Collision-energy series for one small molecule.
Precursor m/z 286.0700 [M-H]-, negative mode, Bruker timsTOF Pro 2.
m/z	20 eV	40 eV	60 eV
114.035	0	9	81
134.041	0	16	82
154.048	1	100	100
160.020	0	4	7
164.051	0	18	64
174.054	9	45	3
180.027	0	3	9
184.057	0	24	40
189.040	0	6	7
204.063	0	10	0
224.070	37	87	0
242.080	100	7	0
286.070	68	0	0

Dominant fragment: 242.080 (C12H11F3NO-) at low energy, 154.048 (C8H6F2N-) at high energy.
What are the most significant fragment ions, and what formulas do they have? 242.080 C12H11F3NO-; 224.070 C12H9F3N-; 174.054 C8H7F3N-; 154.048 C8H6F2N-; 134.041 C8H5FN-; 114.035 C8H4N-
So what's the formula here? C13H12F3NO3
Assigned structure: Cc1c(NC(=O)C2CC2C(=O)O)cccc1C(F)(F)F
